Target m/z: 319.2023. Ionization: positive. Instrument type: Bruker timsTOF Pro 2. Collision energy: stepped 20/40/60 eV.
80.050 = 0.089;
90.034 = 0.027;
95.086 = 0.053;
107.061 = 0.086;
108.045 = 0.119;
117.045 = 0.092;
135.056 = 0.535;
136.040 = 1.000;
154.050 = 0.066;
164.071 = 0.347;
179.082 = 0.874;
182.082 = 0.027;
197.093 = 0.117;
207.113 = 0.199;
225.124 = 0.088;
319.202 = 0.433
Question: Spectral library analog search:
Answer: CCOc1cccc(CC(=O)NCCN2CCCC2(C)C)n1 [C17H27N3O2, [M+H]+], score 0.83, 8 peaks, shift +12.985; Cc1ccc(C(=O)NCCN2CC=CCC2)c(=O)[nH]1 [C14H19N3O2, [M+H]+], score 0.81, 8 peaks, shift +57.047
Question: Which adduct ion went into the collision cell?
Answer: [M+H]+
Question: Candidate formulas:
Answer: C18H26N2O3 (+2.1 ppm), C16H28F2N2S (+2.8 ppm), C16H25F3N2O (+9.8 ppm); 17 CHNOPSFCl formulas within 10 ppm
Question: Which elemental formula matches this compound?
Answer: C18H26N2O3
Question: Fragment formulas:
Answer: 207.113 C11H15N2O2+; 179.082 C9H11N2O2+; 164.071 C9H10NO2+; 136.040 C7H6NO2+; 135.056 C7H7N2O+
Question: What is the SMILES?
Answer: O(CC)c1nc(C)ccc1C(=O)N1CCOCC12CCCCC2
